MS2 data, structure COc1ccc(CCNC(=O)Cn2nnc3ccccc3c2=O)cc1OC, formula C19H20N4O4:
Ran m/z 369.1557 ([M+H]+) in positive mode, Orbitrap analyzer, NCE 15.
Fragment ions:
big peaks: 165.0910 [C10H13O2+] | mid-size peaks: 120.0444; 194.1177 [C11H16NO2+]; 252.1019; 267.1017; 309.1236; 341.1492 | small peaks: 105.0335 [C7H5O+]; 150.0676 [C9H10O2+]; 281.1284; 284.1281; 297.0997
